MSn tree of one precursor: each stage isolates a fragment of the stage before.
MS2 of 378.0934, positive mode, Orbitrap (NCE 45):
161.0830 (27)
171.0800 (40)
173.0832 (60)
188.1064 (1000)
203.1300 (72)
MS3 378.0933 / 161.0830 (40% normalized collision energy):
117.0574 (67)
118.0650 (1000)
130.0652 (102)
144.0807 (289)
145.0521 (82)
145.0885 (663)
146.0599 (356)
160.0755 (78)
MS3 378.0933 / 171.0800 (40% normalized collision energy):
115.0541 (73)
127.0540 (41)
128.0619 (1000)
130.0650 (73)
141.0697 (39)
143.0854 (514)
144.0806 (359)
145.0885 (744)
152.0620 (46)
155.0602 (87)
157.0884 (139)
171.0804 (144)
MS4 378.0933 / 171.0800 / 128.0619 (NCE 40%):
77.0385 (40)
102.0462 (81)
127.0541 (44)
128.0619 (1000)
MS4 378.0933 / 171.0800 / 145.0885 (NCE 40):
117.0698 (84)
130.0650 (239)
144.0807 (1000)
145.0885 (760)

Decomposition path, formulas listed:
C19H21ClNO3S+, minus C9H10ClO2S gives C10H11NO+
C19H21ClNO3S+, minus C7H10ClNO2S gives C12H11O+, minus C2H3O gives C10H8+
ADDUCT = [M+H]+
FORMULA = C19H20ClNO3S
SMILES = COc1cccc2c1N(S(=O)(=O)c1ccc(Cl)cc1)C(C)(C)C=C2C
NAME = 1-[(4-chlorophenyl)sulfonyl]-2,2,4-trimethyl-1,2-dihydro-8-quinolinyl methyl ether
